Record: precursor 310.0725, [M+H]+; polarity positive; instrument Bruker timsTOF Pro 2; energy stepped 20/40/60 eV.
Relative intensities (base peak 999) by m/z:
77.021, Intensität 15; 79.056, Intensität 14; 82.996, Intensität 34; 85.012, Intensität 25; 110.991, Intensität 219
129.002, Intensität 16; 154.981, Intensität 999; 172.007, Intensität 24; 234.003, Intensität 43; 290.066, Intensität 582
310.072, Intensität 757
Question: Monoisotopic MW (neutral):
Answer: 309.0646
Question: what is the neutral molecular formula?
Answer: C12H14F3NO3S
Question: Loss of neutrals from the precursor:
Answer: FH (hydrogen fluoride) to 290.066
Question: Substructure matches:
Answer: carboxylic acid, amide, thiophene, trifluoromethyl
Question: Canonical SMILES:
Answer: CCC(C)C(NC(=O)c1ccc(C(=O)O)s1)C(F)(F)F
